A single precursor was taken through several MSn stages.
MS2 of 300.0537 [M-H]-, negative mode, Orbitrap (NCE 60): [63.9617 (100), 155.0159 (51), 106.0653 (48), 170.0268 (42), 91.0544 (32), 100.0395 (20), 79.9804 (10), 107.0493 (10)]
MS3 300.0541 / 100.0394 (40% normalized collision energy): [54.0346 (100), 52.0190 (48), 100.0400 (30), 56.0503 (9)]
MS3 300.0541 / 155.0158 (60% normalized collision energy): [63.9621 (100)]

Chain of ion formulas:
C12H14NO6S-, minus C8H8O4S gives C4H6NO2-
{"formula": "C12H15NO6S", "smiles": "OC(=O)CCC(NS(=O)(=O)c1ccc(C)cc1)C(=O)O"}
